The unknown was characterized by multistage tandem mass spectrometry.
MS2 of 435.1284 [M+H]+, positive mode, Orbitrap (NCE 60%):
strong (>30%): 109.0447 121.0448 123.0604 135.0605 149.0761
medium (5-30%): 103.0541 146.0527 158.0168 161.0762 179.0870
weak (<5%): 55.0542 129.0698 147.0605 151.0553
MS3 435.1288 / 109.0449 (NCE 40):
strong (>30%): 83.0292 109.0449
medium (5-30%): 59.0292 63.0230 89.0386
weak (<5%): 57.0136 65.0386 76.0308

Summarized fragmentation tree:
C22H22ClF2N2O3+, minus C15H16ClFN2O3 gives C7H6F+
1. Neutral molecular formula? C22H21ClF2N2O3
2. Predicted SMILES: O=C1C(NC(=O)C2(c3ccc(F)cc3)CCOCC2)CCN1c1ccc(Cl)c(F)c1
